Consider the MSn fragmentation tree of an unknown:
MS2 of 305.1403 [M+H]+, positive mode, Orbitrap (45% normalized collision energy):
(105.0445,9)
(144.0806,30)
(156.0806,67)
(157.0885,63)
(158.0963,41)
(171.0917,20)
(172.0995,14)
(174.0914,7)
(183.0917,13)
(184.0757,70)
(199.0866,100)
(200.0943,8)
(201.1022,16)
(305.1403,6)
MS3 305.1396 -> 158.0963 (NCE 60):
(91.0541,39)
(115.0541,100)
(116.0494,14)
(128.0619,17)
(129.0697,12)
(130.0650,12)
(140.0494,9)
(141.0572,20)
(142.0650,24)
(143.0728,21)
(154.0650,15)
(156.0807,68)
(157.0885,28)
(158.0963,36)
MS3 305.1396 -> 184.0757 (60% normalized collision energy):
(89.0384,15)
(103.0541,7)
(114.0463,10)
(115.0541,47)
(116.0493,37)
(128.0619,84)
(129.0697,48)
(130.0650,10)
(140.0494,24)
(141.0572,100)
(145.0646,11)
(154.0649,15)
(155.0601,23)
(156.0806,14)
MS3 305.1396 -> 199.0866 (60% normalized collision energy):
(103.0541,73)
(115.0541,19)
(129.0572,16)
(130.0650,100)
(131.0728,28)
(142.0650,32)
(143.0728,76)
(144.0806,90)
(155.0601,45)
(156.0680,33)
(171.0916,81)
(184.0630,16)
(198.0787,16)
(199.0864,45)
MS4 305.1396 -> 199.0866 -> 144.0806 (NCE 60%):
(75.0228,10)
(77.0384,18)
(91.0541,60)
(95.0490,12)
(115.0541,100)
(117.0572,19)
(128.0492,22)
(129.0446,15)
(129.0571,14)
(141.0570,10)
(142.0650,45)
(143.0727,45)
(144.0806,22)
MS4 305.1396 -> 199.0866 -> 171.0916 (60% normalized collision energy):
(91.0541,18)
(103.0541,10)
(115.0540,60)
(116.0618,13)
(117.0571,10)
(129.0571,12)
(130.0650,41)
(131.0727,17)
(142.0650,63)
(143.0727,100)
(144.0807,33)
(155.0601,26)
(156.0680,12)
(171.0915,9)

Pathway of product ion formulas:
C18H17N4O+ -(C7H5N3O)-> C11H12N+
C18H17N4O+ -(C6H7N3)-> C12H10NO+
C18H17N4O+ -(C6H6N2)-> C12H11N2O+ -(C2HNO)-> C10H10N+
C18H17N4O+ -(C6H6N2)-> C12H11N2O+ -(CO)-> C11H11N2+
1. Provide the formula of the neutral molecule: C18H16N4O
2. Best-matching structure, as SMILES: Cc1ccc2nc(C)c(C(=O)NN=Cc3cccnc3)cc2c1
3. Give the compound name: 2,6-dimethyl-N'-(3-pyridinylmethylene)-3-quinolinecarbohydrazide
